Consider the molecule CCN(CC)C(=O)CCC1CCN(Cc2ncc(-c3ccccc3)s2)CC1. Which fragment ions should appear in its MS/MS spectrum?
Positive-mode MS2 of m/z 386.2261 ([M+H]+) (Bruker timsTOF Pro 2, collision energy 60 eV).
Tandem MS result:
Peak	Product m/z	RelativeIntensity	Annotation
1	72.0448	177	C3H6NO+
2	74.0970	106	C4H12N+
3	81.0704	116	C6H9+
4	95.0860	81	C7H11+
5	100.0761	1000	C5H10NO+
6	103.0551	266
7	109.0653	114	C7H9O+
8	110.0974	117	C7H12N+
9	124.1126	78	C8H14N+
10	130.0659	139
11	134.0191	508
12	140.0503	85
13	147.0272	807
14	152.1077	229	C9H14NO+
15	174.0382	840	C10H8NS+
16	182.1548	845	C11H20NO+
